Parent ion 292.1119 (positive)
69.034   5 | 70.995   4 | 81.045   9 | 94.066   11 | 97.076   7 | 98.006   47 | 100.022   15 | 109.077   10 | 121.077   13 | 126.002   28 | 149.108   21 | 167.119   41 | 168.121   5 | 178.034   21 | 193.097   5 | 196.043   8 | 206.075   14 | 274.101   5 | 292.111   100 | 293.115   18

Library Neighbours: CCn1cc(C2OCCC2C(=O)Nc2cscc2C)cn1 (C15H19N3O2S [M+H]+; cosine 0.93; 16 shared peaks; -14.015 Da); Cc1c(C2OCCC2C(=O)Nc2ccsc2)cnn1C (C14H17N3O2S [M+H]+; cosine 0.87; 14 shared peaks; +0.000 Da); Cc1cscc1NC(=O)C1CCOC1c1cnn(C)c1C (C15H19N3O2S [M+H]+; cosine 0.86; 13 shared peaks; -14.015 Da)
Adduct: [M+H]+
Formula: C14H17N3O2S
Fragments: 206.075 C10H12N3S+; 178.034 C9H8NOS+; 167.119 C9H15N2O+; 149.108 C9H13N2+; 126.002 C5H4NOS+; 121.077 C7H9N2+; 100.022 C4H6NS+; 98.006 C4H4NS+
Groups: amide; thiophene; pyrazole
Smiles: CCn1cc(C2OCCC2C(=O)Nc2ccsc2)cn1
Name: (2S,3S)-2-(1-ethyl-1H-pyrazol-4-yl)-N-(thiophen-3-yl)oxolane-3-carboxamide
Instrument: Bruker timsTOF Pro 2
Collision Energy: 20/40/60 eV combined
Ccs: 173.6
